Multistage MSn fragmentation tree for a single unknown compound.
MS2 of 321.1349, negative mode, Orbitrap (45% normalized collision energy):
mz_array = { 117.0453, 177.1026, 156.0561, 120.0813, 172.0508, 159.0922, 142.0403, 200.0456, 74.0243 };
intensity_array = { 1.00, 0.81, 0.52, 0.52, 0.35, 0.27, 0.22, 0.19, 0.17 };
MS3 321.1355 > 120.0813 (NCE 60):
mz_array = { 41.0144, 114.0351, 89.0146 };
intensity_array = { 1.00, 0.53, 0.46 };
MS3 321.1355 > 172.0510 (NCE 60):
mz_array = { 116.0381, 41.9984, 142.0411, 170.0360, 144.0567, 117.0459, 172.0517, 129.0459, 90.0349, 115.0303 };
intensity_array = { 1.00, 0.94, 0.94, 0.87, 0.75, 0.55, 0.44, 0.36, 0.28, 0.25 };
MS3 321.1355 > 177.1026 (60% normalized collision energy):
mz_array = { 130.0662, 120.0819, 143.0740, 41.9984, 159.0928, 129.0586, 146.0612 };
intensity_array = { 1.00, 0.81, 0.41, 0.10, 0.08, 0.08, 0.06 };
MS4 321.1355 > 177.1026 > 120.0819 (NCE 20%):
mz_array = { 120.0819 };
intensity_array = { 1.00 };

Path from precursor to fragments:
C18H17N4O2- -(C10H7N3O2)-> C8H10N-
C18H17N4O2- -(C9H11NO)-> C9H6N3O-
C18H17N4O2- -(C8H4N2O)-> C10H13N2O- -(C2H3NO)-> C8H10N-
ADDUCT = [M-H]-
FORMULA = C18H18N4O2
SMILES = Cc1cccc(C)c1NC(=O)CNC(=O)c1ccc2[nH]ncc2c1
NAME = N-(2,6-dimethylphenyl)-2-[(1H-indazol-5-yl)formamido]acetamide
